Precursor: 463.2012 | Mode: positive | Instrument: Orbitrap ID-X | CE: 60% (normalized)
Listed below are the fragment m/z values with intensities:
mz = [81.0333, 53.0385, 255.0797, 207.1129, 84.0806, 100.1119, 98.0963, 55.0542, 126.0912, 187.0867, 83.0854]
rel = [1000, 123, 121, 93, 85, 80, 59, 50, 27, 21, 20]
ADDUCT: [M+H]+
FORMULA: C22H30N4O5S
NAME: 1-{[5-(AZEPANE-1-CARBONYL)-1H-PYRROL-3-YL]SULFONYL}-N-[(FURAN-2-YL)METHYL]PIPERIDINE-3-CARBOXAMIDE
SMILES: O=C(NCc1ccco1)C1CCCN(S(=O)(=O)c2c[nH]c(C(=O)N3CCCCCC3)c2)C1
